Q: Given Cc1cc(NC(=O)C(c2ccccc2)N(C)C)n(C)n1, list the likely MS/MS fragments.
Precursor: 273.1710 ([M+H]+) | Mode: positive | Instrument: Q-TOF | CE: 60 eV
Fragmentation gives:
MZ & Abund (%) & label \\
77.0393 & 9 & C6H5+ \\
91.0546 & 49 & C7H7+ \\
103.0547 & 4 & C8H7+ \\
115.0547 & 4 & C9H7+ \\
117.0575 & 5 & C8H7N+ \\
118.0655 & 59 & C8H8N+ \\
128.0497 & 5 & C9H6N+ \\
130.0651 & 5 & C9H8N+ \\
132.0814 & 5 & C9H10N+ \\
134.0967 & 100 & C9H12N+ \\
156.0808 & 6 &  \\
184.0866 & 4 & C11H10N3+ \\
CCS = 162.2
